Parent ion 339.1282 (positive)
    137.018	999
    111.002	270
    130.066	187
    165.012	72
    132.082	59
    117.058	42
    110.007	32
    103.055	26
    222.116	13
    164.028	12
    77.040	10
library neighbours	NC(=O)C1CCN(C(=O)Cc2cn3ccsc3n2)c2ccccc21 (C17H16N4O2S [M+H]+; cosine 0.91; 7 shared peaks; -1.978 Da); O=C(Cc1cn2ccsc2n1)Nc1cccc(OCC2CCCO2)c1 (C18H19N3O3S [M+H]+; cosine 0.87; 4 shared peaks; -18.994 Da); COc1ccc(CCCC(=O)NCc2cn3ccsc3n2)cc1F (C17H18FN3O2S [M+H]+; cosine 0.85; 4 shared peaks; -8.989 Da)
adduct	[M+H]+
candidate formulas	C13H21F2N2O4P (+0.7 ppm), C10H20ClFN8S (+1.5 ppm), C18H18N4OS (+2.3 ppm), C15H16F6N2 (-2.5 ppm); 70 CHNOPSFCl formulas within 10 ppm
formula	C18H18N4OS
fragments	165.012 C7H5N2OS+, 137.018 C6H5N2S+, 132.082 C9H10N+, 130.066 C9H8N+, 117.058 C8H7N+
smiles	O=C(Cc1cn2ccsc2n1)NCCCn1ccc2ccccc21
name	2-{imidazo[2,1-b][1,3]thiazol-6-yl}-N-[3-(1H-indol-1-yl)propyl]acetamide
instrument	Bruker timsTOF Pro 2
collision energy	60 eV
ccs	173.3
